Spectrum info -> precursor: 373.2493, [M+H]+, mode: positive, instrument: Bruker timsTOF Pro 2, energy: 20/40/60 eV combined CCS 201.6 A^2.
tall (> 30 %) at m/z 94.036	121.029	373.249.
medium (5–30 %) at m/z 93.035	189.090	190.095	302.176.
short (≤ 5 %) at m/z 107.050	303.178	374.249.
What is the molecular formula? C22H32N2O3
Which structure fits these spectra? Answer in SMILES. NC1CCOC(C2CCN(C(=O)c3cccc(OC4CCCC4)c3)CC2)C1
Substance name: 2-{1-[3-(cyclopentyloxy)benzoyl]piperidin-4-yl}oxan-4-amine
